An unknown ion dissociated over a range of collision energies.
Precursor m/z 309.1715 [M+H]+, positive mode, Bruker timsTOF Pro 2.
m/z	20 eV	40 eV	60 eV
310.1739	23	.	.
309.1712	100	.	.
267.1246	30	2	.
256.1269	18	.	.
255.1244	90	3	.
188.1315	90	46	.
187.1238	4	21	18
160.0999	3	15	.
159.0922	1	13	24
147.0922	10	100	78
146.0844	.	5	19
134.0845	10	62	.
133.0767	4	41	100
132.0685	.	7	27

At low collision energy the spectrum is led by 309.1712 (C18H21N4O+); at high energy, 133.0767 (C8H9N2+) takes over.
1. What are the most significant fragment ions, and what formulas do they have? 267.1246 C15H15N4O+; 255.1244 C14H15N4O+; 188.1315 C12H16N2+; 187.1238 C12H15N2+; 160.0999 C10H12N2+; 159.0922 C10H11N2+; 147.0922 C9H11N2+; 146.0844 C9H10N2+
2. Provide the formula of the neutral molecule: C18H20N4O
3. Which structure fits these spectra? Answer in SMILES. Cc1nccc(C(=O)N2CCN(CC3CC3)c3ccccc32)n1
